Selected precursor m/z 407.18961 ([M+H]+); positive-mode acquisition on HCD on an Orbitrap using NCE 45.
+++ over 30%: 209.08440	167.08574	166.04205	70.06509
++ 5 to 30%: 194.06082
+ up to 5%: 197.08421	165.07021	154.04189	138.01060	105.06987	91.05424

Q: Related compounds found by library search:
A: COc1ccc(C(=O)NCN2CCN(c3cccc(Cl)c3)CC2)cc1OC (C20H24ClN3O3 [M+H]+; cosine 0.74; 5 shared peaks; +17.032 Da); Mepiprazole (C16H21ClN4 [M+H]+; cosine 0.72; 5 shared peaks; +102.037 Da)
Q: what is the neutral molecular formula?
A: C25H27ClN2O
Q: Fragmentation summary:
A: 209.08440 C11H14ClN2+; 167.08574 C13H11+; 166.04205 C9H9ClN+; 165.07021 C13H9+; 154.04189 C8H9ClN+; 91.05424 C7H7+; 70.06509 C4H8N+
Q: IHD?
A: 13
Q: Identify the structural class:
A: Benzenoids > Benzene and substituted derivatives > Diphenylmethanes
Q: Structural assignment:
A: OC(CN1CCN(c2cccc(Cl)c2)CC1)C(c1ccccc1)c1ccccc1
